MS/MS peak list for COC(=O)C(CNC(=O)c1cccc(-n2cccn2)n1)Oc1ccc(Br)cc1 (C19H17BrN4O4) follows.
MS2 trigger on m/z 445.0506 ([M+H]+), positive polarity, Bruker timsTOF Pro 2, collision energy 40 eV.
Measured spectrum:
mass/charge: 367.0195, 217.0852, 196.9601, 185.0583, 172.0512, 144.0559, 118.0418, 117.0452
I: 10, 7, 14, 7, 25, 100, 12, 7
CCS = 192.3
